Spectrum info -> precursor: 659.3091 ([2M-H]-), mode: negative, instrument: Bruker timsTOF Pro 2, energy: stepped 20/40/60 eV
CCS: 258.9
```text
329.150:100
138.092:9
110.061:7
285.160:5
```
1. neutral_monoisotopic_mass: 330.1580
2. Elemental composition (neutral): C18H22N2O4
3. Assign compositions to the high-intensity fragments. 329.150 C18H21N2O4-; 285.160 C17H21N2O2-; 138.092 C8H12NO-; 110.061 C6H8NO-
4. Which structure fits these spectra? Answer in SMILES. N1(C(=O)C2CC2)CCN(C(=O)c2cccc(C(=O)O)c2)C(C)(C)C1
